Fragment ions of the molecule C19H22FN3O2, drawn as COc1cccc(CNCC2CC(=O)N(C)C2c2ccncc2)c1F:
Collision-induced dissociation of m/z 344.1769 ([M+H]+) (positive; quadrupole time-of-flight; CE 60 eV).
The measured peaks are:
80.050:27 103.055:20 105.045:49 109.045:13 117.058:16 118.065:10 120.069:14 130.066:100 132.069:12 132.082:13 139.056:37 145.077:14 146.084:10 147.092:14 158.060:10 161.108:13
CCS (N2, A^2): 177.7
